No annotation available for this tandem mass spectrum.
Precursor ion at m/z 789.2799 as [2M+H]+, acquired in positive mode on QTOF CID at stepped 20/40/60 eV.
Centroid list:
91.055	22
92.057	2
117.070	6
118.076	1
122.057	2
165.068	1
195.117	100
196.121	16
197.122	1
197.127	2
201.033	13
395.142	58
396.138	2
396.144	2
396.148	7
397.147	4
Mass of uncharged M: 394.1351. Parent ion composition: C44H45N4O6S2+. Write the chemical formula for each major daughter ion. 195.117 C15H15+; 117.070 C9H9+. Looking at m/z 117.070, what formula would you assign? C9H9+. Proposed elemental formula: C22H22N2O3S. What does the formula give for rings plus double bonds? 13. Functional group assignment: amide; sulfonamide; benzene ring. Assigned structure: CC(CNS(=O)(=O)c1ccc(C(N)=O)cc1)(c1ccccc1)c1ccccc1. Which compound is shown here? 4-[(2,2-diphenylpropyl)sulfamoyl]benzamide.
